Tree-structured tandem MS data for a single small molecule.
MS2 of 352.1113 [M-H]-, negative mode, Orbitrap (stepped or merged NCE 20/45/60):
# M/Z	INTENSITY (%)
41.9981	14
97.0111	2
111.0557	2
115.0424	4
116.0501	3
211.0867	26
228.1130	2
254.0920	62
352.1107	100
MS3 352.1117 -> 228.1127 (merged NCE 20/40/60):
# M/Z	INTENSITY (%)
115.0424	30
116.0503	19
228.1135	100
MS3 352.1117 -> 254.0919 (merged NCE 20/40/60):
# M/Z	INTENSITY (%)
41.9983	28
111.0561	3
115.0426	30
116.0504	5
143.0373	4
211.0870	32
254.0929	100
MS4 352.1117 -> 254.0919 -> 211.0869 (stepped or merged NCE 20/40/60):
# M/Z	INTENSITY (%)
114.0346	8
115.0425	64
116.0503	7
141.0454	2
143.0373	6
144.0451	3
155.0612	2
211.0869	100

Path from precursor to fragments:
C19H18N3O2S- -(C6H4OS)-> C13H14N3O-
C19H18N3O2S- -(C5H6S)-> C14H12N3O2- -(CHNO)-> C13H11N2O-
{"formula": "C19H19N3O2S", "smiles": "O=C(Cc1ccsc1)NC1CCN(C(=O)c2ccc3cc[nH]c3c2)C1"}
